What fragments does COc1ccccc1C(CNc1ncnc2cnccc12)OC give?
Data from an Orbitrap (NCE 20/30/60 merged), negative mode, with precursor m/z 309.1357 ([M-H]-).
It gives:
```
m/z 309.1354 intensité 1.00
m/z 158.0590 intensité 0.50
m/z 277.1087 intensité 0.16
m/z 190.0487 intensité 0.05
m/z 245.0821 intensité 0.04
m/z 116.0499 intensité 0.03
m/z 145.0513 intensité 0.02
```
